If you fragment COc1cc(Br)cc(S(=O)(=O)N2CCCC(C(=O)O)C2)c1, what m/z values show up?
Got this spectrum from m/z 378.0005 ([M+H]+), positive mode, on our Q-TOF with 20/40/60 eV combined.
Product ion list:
# m/z (Th) | abundance
78.0471 | 0.15
154.9495 | 0.21
169.9365 | 0.36
184.9600 | 0.81
248.9220 | 0.23
277.9485 | 0.15
331.9952 | 1.00
359.9897 | 0.18
